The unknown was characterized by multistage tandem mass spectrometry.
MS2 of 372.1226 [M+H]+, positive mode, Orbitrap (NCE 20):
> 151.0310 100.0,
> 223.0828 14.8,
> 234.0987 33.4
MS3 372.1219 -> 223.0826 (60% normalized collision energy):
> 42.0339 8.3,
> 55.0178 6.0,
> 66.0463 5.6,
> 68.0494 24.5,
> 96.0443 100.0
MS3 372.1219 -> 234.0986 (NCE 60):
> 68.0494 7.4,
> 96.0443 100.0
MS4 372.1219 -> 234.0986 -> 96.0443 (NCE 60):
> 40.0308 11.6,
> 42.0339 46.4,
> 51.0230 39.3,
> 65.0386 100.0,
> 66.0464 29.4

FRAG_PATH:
C18H19ClN5O2+ -(C8H7Cl)-> C10H12N5O2+ -(C5H6N4O)-> C5H6NO+
1. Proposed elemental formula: C18H18ClN5O2
2. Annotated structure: c1cc(C2CCN2C(=O)c2nnn(Cc3cc(C)no3)c2C)ccc1Cl
